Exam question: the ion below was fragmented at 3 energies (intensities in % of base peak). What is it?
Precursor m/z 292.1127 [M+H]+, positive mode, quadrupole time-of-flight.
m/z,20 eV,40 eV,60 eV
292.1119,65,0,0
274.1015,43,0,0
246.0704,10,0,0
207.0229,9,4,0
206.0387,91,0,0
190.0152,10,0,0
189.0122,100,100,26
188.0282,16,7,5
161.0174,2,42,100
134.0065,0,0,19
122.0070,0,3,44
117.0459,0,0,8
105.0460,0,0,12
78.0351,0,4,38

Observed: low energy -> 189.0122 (C9H5N2OS+) base peak; high energy -> 161.0174 (C8H5N2S+) base peak.
Composition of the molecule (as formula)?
C14H17N3O2S
Inferred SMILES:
CCC(CCO)NC(=O)c1csc(-c2ccccn2)n1
